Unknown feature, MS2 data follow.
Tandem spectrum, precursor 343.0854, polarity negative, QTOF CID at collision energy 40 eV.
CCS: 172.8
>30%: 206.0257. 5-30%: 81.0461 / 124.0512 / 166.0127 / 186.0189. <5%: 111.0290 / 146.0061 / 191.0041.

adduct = [M-H]-
neutral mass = 344.0919
precursor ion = C14H14F3N4OS-
fragments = 206.0257 C8H7F3NS-; 186.0189 C8H6F2NS-; 81.0461 C4H5N2-
formula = C14H15F3N4OS
rdbe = 8
groups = amide; piperidine; pyrazole; thiazole; trifluoromethyl
name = 2-(1H-pyrazol-5-yl)-1-{3-[4-(trifluoromethyl)-1,3-thiazol-2-yl]piperidin-1-yl}ethan-1-one
smiles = O=C(Cc1ccn[nH]1)N1CCCC(c2nc(C(F)(F)F)cs2)C1
